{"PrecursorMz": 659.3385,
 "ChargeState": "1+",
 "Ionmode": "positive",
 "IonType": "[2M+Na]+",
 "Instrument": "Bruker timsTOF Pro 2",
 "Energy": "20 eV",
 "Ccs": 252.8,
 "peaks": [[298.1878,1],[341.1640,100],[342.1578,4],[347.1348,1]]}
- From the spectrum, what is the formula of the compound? C18H23FN2O2
